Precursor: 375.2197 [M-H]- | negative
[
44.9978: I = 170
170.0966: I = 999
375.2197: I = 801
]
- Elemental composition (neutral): C23H28N4O
- Structure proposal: CCc1cccc2c(C3CCN(c4ncccc4C(=O)N(C)C)CC3)c[nH]c12
- Instrument: Orbitrap ID-X
- Collision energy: stepped or merged NCE 20/45/60
